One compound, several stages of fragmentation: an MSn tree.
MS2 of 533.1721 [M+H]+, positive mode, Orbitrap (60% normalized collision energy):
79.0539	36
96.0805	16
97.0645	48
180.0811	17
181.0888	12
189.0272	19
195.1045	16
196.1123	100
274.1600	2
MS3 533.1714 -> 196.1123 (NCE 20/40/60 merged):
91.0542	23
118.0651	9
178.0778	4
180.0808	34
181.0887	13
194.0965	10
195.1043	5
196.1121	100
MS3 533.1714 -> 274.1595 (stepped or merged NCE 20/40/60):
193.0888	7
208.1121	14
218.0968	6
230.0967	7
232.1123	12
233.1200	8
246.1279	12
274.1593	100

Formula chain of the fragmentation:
C27H28F3N2O4S+ -(C13H14F3NO4S)-> C14H14N+
C27H28F3N2O4S+ -(C7H8F3NO4S)-> C20H20N+
- Write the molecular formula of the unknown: C27H27F3N2O4S
- Annotated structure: O=S(=O)(NC1CCCC(N2c3ccccc3CCc3ccccc32)C1O)c1ccc(OC(F)(F)F)cc1
- Known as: SMAP-2
